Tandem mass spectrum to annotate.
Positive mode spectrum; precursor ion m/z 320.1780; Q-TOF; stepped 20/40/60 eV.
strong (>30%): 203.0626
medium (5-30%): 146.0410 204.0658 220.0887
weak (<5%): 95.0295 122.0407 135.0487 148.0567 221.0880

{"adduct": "[M+H]+", "formula": "C17H22FN3O2", "smiles": "CCCC(C)(CO)NC(=O)c1nn(-c2ccc(F)cc2)cc1C"}
